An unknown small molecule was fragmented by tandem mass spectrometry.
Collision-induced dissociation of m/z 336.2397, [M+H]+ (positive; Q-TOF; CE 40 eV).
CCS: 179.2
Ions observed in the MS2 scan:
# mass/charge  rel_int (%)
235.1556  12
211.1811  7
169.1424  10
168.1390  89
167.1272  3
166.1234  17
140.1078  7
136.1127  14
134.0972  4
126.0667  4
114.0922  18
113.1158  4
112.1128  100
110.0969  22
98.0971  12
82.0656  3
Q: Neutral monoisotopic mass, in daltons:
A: 335.2321
Q: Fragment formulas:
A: 235.1556 C12H19N4O+; 168.1390 C10H18NO+; 166.1234 C10H16NO+; 136.1127 C9H14N+; 114.0922 C6H12NO+; 112.1128 C7H14N+; 110.0969 C7H12N+; 98.0971 C6H12N+
Q: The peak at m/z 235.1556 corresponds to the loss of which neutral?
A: C5H11NO
Q: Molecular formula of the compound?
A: C17H29N5O2
Q: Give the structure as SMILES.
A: COC1CCN(C2CCCC2N(C)Cc2nnc3n2CCOC3)C1
